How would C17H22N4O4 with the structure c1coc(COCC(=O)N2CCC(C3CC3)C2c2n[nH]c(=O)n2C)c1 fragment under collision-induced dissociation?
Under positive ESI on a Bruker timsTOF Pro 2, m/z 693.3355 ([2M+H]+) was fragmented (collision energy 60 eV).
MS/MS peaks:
{"peaks": [[81.0343, 100, "C5H5O+"], [168.1013, 36, "C9H14NO2+"], [221.1409, 22, "C11H17N4O+"], [250.1203, 4, "C12H16N3O3+"]]}
